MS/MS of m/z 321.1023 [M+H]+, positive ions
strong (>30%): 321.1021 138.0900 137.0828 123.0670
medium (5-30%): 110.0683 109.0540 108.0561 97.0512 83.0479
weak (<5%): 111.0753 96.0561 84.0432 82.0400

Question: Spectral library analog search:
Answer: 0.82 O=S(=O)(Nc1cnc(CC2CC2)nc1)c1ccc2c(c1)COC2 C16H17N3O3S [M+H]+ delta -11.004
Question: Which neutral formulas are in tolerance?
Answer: C9H19F2N2O6P (+0.5 ppm), C8H15F3N4O6 (+2.0 ppm), C14H16N4O3S (+2.2 ppm), C11H14F2N4O5 (+5.6 ppm); 75 CHNOPSFCl formulas within 10 ppm
Question: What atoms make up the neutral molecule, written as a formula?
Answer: C14H16N4O3S
Question: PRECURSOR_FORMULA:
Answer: C14H17N4O3S+
Question: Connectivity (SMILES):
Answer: CC1CN(S(=O)(=O)c2ccc3c(c2)COC3)c2ncnn2C1
Question: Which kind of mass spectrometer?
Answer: Bruker timsTOF Pro 2
Question: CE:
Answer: stepped 20/40/60 eV
Question: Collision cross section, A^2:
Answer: 169.9
